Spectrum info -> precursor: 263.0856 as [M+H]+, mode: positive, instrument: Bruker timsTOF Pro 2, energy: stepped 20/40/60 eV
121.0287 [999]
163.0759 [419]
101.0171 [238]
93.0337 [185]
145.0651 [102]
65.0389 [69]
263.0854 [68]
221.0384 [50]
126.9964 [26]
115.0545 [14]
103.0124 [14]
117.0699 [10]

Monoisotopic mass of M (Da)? 262.0776. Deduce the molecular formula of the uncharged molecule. C13H14N2O2S. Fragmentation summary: 221.0384 C10H9N2O2S+; 163.0759 C10H11O2+; 145.0651 C10H9O+; 121.0287 C7H5O2+; 101.0171 C3H5N2S+; 93.0337 C6H5O+; 65.0389 C5H5+. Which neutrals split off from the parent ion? C3H6 (propene) to 221.0384. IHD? 8. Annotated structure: CC(C)Oc1ccccc1C(=O)Nc1nccs1.
